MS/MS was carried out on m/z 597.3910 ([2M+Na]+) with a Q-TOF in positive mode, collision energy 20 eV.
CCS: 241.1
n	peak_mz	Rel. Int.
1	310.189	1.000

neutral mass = 287.1998
formula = C17H25N3O
precursor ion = C34H50N6NaO2+
fragments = 310.189 C17H25N3NaO+
